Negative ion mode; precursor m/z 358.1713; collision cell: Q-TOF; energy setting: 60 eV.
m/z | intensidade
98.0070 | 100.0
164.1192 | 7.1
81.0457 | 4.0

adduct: [M-H]-
neutral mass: 359.1780
candidate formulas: C18H25N5OS (+1.7 ppm), C13H31FN3O3PS (-6.1 ppm), C10H26FN7O4S (+9.7 ppm); 49 CHNOPSFCl formulas within 10 ppm
formula: C18H25N5OS
fragments: 164.1192 C9H14N3-, 98.0070 C4H4NS-
groups: amide, pyrrolidine, thiazole, pyrimidine
smiles: C1CC(NC(C)=O)(c2nc(C)cs2)CN1c1cc(C)nc(C(C)C)n1
